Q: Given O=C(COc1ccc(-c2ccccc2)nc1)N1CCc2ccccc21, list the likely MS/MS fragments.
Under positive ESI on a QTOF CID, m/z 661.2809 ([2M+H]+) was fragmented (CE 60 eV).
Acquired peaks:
mz,intensity,formula
120.081,48,C8H10N+
132.081,154,C9H10N+
160.075,27,C10H10NO+
172.078,33,C11H10NO+
184.076,21,C12H10NO+
212.070,209,C13H10NO2+
331.145,999,C21H19N2O2+
Ion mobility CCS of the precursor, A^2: 243.5
